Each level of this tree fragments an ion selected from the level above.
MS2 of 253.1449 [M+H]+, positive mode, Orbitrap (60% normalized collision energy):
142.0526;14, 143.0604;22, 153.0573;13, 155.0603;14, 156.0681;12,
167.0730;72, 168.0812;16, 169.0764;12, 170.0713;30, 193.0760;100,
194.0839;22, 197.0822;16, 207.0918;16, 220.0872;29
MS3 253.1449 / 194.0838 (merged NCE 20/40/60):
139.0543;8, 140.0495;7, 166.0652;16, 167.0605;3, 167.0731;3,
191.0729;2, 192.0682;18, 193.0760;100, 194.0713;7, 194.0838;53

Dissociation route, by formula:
C15H17N4+, minus C2H7N2 gives C13H10N2+
{"formula": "C15H16N4", "smiles": "CC1CCN(c2cccc(-n3cccn3)c2C#N)C1"}
